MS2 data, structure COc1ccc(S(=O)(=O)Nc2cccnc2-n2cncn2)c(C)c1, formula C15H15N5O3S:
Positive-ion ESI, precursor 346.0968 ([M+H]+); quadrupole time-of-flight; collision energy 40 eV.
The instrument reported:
MZ = np.array([77.039, 78.047, 91.054, 106.041, 107.048, 121.065, 134.059, 137.060, 160.063, 161.071, 185.028])
rel = np.array([11, 2, 26, 5, 3, 84, 100, 21, 7, 28, 2])
label = ["C6H5+", "C6H6+", "C7H7+", "", "C7H7O+", "C8H9O+", "", "", "C7H6N5+", "", "C8H9O3S+"]
